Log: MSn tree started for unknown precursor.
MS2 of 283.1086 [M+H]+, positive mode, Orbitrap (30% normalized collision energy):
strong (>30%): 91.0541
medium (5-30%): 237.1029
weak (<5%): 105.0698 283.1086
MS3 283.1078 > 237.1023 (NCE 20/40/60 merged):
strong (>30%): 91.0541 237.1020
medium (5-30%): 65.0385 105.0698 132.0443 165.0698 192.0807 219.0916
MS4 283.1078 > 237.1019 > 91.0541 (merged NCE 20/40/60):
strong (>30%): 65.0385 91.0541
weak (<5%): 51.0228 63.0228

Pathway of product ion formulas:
C16H15N2O3+ -(CH2O2)-> C15H13N2O+ -(C8H6N2O)-> C7H7+
formula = C16H14N2O3
smiles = O=C(O)COc1nn(Cc2ccccc2)c2ccccc12
name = bendazac
